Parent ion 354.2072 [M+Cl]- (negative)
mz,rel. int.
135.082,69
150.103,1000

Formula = C17H29N5O
Groups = tertiary amine, urea, piperidine, pyrimidine
Name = 1-(2-tert-butylpyrimidin-5-yl)-3-[2-(4-methylpiperidin-1-yl)ethyl]urea
Smiles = CC1CCN(CCNC(=O)Nc2cnc(C(C)(C)C)nc2)CC1
Instrument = Bruker timsTOF Pro 2
Collision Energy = 40 eV
Ccs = 198.8
